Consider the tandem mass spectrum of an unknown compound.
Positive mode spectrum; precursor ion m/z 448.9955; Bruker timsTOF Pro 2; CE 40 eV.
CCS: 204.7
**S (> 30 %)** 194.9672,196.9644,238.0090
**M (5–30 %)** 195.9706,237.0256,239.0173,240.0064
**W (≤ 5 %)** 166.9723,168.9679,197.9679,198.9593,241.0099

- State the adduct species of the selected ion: [M+H]+
- Elemental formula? C20H14Cl2N2O2S2
- Any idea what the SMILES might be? O=C(NCCNC(=O)c1sc2ccccc2c1Cl)c1sc2ccccc2c1Cl
- Library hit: 3-chloro-N-{2-[(3-chloro-1-benzothiophen-2-yl)formamido]ethyl}-1-benzothiophene-2-carboxamide
